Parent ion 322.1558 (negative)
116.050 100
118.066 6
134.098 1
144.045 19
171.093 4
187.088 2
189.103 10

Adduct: [M-H]-
Formula: C19H21N3O2
Smiles: CCNC(=O)C1Cc2ccccc2N1C(=O)NCc1ccccc1
Instrument: Orbitrap ID-X
Collision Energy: 60% (normalized)
